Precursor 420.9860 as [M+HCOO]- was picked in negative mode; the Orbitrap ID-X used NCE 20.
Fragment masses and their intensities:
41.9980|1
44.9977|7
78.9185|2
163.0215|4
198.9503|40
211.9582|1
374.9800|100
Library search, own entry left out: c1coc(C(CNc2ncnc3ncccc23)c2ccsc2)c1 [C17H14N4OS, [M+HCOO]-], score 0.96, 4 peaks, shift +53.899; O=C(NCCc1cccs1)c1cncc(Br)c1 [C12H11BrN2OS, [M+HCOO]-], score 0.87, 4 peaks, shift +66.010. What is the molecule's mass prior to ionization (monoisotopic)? 375.9881. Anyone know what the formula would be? C16H13BrN2O2S. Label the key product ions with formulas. 374.9800 C16H12BrN2O2S-; 198.9503 C6H4BrN2O-; 163.0215 C9H7OS-. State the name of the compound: 5-bromo-N-[2-(furan-2-yl)-2-(thiophen-3-yl)ethyl]pyridine-3-carboxamide. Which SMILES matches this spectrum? O=C(NCC(c1ccsc1)c1ccco1)c1cncc(Br)c1.
